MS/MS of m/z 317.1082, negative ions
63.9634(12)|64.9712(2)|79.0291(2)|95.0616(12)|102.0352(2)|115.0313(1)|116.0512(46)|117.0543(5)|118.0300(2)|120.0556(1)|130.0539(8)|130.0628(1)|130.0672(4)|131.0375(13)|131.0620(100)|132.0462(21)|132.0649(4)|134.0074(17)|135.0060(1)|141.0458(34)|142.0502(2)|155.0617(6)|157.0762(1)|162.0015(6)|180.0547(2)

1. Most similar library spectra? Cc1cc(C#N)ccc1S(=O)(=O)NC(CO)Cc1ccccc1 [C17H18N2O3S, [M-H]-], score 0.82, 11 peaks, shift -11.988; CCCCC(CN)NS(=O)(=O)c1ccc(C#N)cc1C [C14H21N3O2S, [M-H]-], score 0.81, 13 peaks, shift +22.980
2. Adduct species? [M-H]-
3. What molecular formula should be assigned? C15H18N4O2S
4. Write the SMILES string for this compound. Cc1cc(C#N)ccc1S(=O)(=O)NC(C)c1cn(C)nc1C
5. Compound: 4-cyano-N-[1-(1,3-dimethyl-1H-pyrazol-4-yl)ethyl]-2-methylbenzene-1-sulfonamide
6. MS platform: Bruker timsTOF Pro 2
7. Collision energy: 60 eV
8. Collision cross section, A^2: 170.5
